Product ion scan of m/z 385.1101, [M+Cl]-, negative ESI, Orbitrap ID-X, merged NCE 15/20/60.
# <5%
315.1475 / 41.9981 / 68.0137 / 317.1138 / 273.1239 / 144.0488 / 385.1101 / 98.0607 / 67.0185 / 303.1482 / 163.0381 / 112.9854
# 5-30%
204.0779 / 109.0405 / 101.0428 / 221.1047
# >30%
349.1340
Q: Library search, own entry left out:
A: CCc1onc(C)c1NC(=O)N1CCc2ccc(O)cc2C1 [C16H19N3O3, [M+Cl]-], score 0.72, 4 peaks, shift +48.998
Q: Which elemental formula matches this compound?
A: C16H22N4O3S
Q: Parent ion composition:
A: C16H22ClN4O3S-
Q: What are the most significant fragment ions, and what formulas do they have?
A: 349.1340 C16H21N4O3S-, 221.1047 C10H13N4O2-, 204.0779 C10H10N3O2-, 109.0405 C5H5N2O-, 101.0428 C5H9S-
Q: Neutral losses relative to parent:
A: ClH (hydrogen chloride) to 349.1340
Q: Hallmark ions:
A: 41.9981 = cyanate
Q: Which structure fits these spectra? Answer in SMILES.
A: Cc1nc(C(=O)N2CCC(NC(=O)C3CCCSC3)C2)cc(=O)[nH]1
